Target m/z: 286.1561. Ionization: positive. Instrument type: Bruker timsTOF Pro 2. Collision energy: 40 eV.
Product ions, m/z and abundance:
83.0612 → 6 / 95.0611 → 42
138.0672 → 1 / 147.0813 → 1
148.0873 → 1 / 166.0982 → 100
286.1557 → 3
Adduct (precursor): [M+H]+. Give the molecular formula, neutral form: C16H19N3O2. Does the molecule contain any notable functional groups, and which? amide, benzene ring, imidazole. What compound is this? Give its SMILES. Cc1ccc2c(c1)CCC(C(=O)NCc1cncn1C)O2. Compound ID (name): 6-methyl-N-[(1-methyl-1H-imidazol-5-yl)methyl]-3,4-dihydro-2H-1-benzopyran-2-carboxamide.
